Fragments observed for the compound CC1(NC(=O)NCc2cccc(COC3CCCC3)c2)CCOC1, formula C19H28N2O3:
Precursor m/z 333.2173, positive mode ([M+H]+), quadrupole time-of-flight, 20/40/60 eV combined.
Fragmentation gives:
| m/z | rel. int. | ion |
|---|---|---|
| 73.0400 | 4 | C2H5N2O+ |
| 77.0387 | 13 | C6H5+ |
| 79.0544 | 11 | C6H7+ |
| 83.0495 | 13 | C5H7O+ |
| 85.0650 | 14 | C5H9O+ |
| 91.0544 | 4 | C7H7+ |
| 102.0916 | 30 | C5H12NO+ |
| 103.0545 | 11 | C8H7+ |
| 105.0702 | 100 | C8H9+ |
| 120.0811 | 15 | C8H10N+ |
| 121.0650 | 3 | C8H9O+ |
| 146.0608 | 5 | C9H8NO+ |
| 163.0865 | 7 | C9H11N2O+ |
| 165.1027 | 70 | C9H13N2O+ |
| 247.1444 | 31 | C14H19N2O2+ |
| 265.1547 | 5 | C14H21N2O3+ |
| 333.2174 | 23 | C19H29N2O3+ |
Ion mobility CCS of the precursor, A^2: 179.9
